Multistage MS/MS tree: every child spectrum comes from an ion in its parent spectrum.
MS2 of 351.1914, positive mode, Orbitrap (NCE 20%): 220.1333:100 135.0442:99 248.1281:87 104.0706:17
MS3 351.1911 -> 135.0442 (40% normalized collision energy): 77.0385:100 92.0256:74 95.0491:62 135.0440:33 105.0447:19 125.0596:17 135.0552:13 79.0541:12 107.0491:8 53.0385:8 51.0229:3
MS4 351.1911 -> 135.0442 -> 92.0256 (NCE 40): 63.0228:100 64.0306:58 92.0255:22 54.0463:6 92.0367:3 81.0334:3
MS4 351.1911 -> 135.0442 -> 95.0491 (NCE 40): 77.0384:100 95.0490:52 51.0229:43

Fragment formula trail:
C18H27N2O5+ -(C10H20N2O3)-> C8H7O2+ -(C2H3O)-> C6H4O+
C18H27N2O5+ -(C10H20N2O3)-> C8H7O2+ -(C2O)-> C6H7O+
Adduct	[M+H]+
Formula	C18H26N2O5
Smiles	COC(=O)CCNC(=O)C(CC(C)C)NC(=O)c1ccc(OC)cc1
